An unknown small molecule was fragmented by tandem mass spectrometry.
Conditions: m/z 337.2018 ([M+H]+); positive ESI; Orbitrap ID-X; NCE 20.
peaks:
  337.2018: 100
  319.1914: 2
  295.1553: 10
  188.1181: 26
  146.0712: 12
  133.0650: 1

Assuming [M+H]+, subtracting the adduct gives 337.2018 - 1.0073 = 336.1945 Da for the neutral.
13 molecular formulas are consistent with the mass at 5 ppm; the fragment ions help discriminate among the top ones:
C10H22F2N10O -0.3 ppm, 75%
C20H24N4O -1.5 ppm, 100%
C19H28O5 +2.5 ppm, 27%
C13H21FN10 +3.1 ppm, 73%
C17H25FN4O2 -4.9 ppm, 79%
Final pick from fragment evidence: C20H24N4O, at -1.5 ppm, RDBE 11.
Which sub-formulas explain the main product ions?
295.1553 C17H19N4O+, loss of propene (C3H6)
188.1181 C11H14N3+, loss of C9H11NO
146.0712 C8H8N3+, loss of C12H17NO
Likely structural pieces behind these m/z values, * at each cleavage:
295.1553 *n1c(CCNC(=O)c2cc(C)cc(C)c2)nc2cccnc21
188.1181 *CCc1nc2cccnc2n1C(C)C
Taken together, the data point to 3,5-DIMETHYL-N-{2-[3-(PROPAN-2-YL)-3H-IMIDAZO[4,5-B]PYRIDIN-2-YL]ETHYL}BENZAMIDE (C20H24N4O; c1cnc2c(c1)nc(CCNC(=O)c1cc(C)cc(C)c1)n2C(C)C).
